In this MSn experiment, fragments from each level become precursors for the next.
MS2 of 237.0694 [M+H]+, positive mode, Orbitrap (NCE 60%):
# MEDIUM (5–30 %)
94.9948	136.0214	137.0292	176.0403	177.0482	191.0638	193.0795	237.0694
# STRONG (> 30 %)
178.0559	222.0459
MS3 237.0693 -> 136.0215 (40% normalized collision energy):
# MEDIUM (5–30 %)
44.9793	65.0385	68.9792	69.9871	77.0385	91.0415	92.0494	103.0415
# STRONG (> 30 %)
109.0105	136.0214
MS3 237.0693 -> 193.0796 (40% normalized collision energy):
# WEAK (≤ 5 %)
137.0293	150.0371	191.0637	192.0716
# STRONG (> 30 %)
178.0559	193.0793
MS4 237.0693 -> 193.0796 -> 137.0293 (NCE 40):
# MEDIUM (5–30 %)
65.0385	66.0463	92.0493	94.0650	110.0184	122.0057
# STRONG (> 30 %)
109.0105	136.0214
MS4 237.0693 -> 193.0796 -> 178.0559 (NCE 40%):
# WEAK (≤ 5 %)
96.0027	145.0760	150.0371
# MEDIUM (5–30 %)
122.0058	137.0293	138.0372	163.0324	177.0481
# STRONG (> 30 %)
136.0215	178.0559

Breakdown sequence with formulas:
C11H13N2O2S+ -(CO2)-> C10H13N2S+ -(CH3)-> C9H10N2S+
1. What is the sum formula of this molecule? C11H12N2O2S
2. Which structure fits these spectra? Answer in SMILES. CCc1nc(C)c2c(C)c(C(=O)O)sc2n1
